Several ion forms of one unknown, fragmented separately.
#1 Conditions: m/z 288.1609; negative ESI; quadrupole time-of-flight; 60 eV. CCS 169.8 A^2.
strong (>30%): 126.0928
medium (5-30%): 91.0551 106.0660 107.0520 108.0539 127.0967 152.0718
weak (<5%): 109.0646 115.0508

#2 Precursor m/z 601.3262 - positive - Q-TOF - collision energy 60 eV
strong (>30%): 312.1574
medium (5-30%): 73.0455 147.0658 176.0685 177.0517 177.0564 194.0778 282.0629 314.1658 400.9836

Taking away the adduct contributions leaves 289.1682 from 288.1609 as [M-H]-; 289.1685 from 601.3262 as [2M+Na]+.
- What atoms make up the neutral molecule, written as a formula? C17H23NO3
- Determine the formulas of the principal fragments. from the [2M+Na]+ precursor, 312.1574 C17H23NNaO3+, 194.0778 C8H13NNaO3+, 177.0517 C8H10NaO3+, 176.0685 C8H11NNaO2+
- Best-matching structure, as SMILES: Cc1ccccc1C(C)NC(=O)C1CCCC(C(=O)O)C1
- Compound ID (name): 3-{[1-(2-methylphenyl)ethyl]carbamoyl}cyclohexane-1-carboxylic acid
